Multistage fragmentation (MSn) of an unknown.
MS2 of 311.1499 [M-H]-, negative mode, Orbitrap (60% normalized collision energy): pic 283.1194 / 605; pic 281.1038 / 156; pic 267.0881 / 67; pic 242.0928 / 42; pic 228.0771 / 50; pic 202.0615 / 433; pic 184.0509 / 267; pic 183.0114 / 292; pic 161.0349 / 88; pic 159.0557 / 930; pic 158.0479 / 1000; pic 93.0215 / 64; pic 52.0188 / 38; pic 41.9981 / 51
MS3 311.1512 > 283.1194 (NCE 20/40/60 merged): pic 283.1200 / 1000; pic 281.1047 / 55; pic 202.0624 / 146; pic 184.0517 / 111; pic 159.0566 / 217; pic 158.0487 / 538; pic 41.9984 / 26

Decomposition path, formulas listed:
C17H19N4O2- -(C2H4)-> C15H15N4O2-
{"formula": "C17H20N4O2", "smiles": "N(C(=O)c1ccc2c(=O)[nH]c(C)nc2c1)C1CCNC12CCC2"}
